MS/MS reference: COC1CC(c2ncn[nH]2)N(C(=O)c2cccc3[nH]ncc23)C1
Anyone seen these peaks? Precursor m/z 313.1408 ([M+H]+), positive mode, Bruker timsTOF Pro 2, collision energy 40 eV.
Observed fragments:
big peaks: 117.045 145.040
mid-size peaks: 90.035
Ion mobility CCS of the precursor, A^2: 171.1
